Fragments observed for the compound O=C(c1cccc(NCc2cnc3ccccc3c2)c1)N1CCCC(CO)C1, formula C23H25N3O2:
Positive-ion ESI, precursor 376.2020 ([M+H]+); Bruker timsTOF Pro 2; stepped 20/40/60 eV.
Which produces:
# Big peaks
142.065 261.103 376.203
# Mid-size peaks
115.055 143.073 217.088 218.096 219.104 232.100 233.107
# Small peaks
132.045 206.096 216.081 231.092
Collision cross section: 187.4
